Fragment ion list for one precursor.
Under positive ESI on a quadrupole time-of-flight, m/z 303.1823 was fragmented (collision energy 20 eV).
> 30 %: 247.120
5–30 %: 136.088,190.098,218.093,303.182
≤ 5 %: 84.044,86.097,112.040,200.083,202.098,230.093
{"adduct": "[M+H]+", "neutral_mass": "302.1743", "precursor_ion": "C16H23N4O2+", "fragments": "247.120 C12H15N4O2+, 230.093 C12H12N3O2+, 218.093 C11H12N3O2+, 190.098 C10H12N3O+, 136.088 C7H10N3+, 86.097 C5H12N+", "neutral_losses": "C4H8 (butene) to 247.120", "formula": "C16H22N4O2", "rdbe": "8", "groups": "amide, lactam", "smiles": "CC(C)(C)N1CC(C(=O)Nc2nccnc2C2CC2)CC1=O"}
